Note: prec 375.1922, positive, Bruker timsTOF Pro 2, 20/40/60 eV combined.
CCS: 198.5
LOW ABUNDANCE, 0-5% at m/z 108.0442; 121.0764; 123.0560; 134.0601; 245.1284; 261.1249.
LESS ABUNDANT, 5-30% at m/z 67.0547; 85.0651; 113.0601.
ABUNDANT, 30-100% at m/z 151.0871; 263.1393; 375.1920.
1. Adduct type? [M+H]+
2. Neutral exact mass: 374.1842
3. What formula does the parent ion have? C20H27N2O5+
4. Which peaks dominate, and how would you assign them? 263.1393 C14H19N2O3+; 245.1284 C14H17N2O2+; 151.0871 C8H11N2O+; 113.0601 C6H9O2+; 85.0651 C5H9O+; 67.0547 C5H7+
5. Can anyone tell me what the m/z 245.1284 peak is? C14H17N2O2+
6. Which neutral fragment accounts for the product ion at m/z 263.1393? C6H8O2
7. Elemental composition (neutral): C20H26N2O5
8. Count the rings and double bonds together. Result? 9
9. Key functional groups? amide; benzene ring
10. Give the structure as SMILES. O=C(Nc1cccc2c1OCCN2C(=O)C1CCOCC1)C1CCOCC1
